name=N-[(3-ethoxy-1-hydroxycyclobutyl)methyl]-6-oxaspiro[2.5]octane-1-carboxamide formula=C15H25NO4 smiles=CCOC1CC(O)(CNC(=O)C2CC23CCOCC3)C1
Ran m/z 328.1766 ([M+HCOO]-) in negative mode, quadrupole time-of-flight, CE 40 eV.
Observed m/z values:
96.0447 3 C5H6NO-
98.0612 30 C5H8NO-
121.0659 3 C8H9O-
124.0387 6 C6H6NO2-
164.0714 20 C9H10NO2-
188.1091 4 C12H14NO-
194.0809 30 C10H12NO3-
195.0907 31 C10H13NO3-
206.1177 3 C12H16NO2-
218.1177 7 C13H16NO2-
236.1303 100 C13H18NO3-
CCS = 181.7
